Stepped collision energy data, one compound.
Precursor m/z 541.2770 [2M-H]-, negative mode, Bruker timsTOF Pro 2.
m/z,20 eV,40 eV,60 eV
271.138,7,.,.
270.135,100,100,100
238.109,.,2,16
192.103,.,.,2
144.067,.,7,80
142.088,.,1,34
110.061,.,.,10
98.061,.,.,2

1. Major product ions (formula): 270.135 C13H20NO5-; 238.109 C12H16NO4-; 144.067 C6H10NO3-; 142.088 C7H12NO2-; 110.061 C6H8NO-
2. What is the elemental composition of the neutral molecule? C13H21NO5
3. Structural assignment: COC1(CC(=O)N2CCC(O)(C(=O)O)CC2)CCC1
